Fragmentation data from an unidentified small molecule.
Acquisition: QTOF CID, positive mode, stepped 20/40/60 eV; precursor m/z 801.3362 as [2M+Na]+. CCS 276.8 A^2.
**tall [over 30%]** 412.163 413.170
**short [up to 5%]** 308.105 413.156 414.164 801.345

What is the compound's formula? C23H23N3O3. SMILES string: CC(Oc1ccc(C(=O)NCCC(=O)Nc2cccnc2)cc1)c1ccccc1. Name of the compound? 3-{[4-(1-phenylethoxy)phenyl]formamido}-N-(pyridin-3-yl)propanamide.
